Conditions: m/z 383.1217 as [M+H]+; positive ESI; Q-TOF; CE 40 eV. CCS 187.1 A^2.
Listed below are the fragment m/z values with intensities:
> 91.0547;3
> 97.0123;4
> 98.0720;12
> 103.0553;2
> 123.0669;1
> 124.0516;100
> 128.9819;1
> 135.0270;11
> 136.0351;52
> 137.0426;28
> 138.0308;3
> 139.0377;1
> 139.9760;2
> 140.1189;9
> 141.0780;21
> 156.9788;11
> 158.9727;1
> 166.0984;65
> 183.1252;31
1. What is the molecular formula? C16H22N4O3S2
2. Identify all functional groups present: urea; thiophene; pyrazole
3. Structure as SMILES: Cc1cc(NC(=O)NC2CC(C)S(=O)(=O)c3sccc32)nn1C(C)C
